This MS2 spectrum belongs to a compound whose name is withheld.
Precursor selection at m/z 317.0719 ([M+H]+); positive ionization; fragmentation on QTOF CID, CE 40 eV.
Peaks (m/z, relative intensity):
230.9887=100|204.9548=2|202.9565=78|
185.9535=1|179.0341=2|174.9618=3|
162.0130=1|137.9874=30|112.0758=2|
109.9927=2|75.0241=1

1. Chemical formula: C13H17ClN2O3S
2. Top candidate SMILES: CCS(=O)(=O)c1ccc(Cl)c(C(=O)N2CCC(N)C2)c1
